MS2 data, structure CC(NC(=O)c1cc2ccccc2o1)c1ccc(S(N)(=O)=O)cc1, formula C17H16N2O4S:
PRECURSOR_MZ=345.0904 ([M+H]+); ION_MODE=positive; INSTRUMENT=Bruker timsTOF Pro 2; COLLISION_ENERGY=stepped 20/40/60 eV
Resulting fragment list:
No.        mz         Relative   Ion
1          162.0554   999        C9H8NO2+
2          145.0287   651        C9H5O2+
3          184.0432   589        C8H10NO2S+
4          120.0812   390        C8H10N+
5          91.0548    221        C7H7+
6          103.0547   213        C8H7+
7          264.1023   197        C17H14NO2+
8          121.0652   167
9          89.0390    126        C7H5+
10         77.0393    116        C6H5+
11         119.0495   115        C8H7O+
12         104.0622   110        C8H8+
13         345.0912   88         C17H17N2O4S+
14         280.0973   87
15         105.0701   59         C8H9+
16         93.0705    47
17         79.9808    43         H2NO2S+
18         93.0577    21
